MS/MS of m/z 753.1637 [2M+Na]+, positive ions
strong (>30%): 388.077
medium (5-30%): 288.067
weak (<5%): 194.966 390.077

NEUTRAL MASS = 365.0868
FORMULA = C16H19N3O3S2
FRAGMENTS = 288.067 C13H15NNaO3S+
GROUPS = amide; thioether; benzene ring
SMILES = C(=O)(CSc1nnc(C)s1)N(CC)Cc1ccc2c(c1)OCCO2
INSTRUMENT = Bruker timsTOF Pro 2
COLLISION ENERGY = 60 eV
CCS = 267.1
